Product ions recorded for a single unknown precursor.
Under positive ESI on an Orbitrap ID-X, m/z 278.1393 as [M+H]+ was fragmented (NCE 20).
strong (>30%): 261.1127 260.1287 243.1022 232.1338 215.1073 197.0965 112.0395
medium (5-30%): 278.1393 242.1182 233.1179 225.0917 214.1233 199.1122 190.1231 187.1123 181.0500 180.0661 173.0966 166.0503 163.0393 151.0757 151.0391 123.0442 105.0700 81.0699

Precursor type [M+H]+; M(neutral) = 278.1393 - 1.0073 = 277.1320 Da.
5 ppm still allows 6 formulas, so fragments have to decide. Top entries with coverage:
C8H19N7O2S -0.3 ppm, 11%
C15H19NO4 +2.2 ppm, 76%
C13H21F2NOS +3.0 ppm, 48%
C13H21F2NOS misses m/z 215.1073; C15H19NO4 gets it as C14H15O2+.
Since C15H19NO4 explains more fragment intensity than any rival, it was chosen (+2.2 ppm, RDBE 7).
Observed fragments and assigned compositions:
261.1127 C15H17O4+, loss of ammonia (H3N)
260.1287 C15H18NO3+, loss of water (H2O)
243.1022 C15H15O3+, loss of H5NO
232.1338 C14H18NO2+, loss of formic acid (or H2O + CO) (CH2O2)
215.1073 C14H15O2+, loss of CH5NO2
Observed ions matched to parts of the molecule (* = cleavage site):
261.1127 *C(=O)C(C)=CC(=O)CC12C(=O)OC3(C)CCC1CC32
260.1287 *C(=O)C1(CC(=O)C=C(C)C(N)=O)C2CCC(*)(C)C1C2
232.1338 *C1(C)CCC2CC1C2(*)CC(=O)C=C(C)C(N)=O
Identified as Pinthunamide (C15H19NO4); SMILES: CC(=CC(=O)CC12C(=O)OC3(C)CCC1CC32)C(N)=O
